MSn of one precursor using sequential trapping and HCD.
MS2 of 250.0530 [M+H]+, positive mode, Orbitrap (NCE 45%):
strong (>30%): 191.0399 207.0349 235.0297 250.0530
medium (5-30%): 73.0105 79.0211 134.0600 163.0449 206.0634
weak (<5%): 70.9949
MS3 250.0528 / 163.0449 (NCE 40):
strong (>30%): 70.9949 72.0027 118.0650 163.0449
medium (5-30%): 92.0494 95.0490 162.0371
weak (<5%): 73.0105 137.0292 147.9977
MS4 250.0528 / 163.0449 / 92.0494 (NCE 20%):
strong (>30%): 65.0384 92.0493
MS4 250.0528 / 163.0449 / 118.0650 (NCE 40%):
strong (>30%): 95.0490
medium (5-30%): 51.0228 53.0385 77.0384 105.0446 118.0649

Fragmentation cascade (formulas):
C12H12NO3S+, minus C3H3O3 gives C9H9NS+, minus CHS gives C8H8N+
FORMULA: C12H11NO3S
SMILES: O(C)c1ccc(-c2nc(C)c(C(=O)O)s2)cc1
